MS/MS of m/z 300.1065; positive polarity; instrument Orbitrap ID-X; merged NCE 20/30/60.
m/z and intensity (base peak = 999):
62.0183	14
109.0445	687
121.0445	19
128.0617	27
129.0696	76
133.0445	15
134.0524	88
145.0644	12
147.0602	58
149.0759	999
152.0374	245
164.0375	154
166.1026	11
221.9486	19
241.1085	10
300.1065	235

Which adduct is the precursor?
[M+H]+
Determine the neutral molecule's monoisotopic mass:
299.0991
Provide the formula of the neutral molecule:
C14H18FNO3S
Note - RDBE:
6
Tentative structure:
CCS(=O)(=O)CC(=O)N1CCCC1c1cccc(F)c1
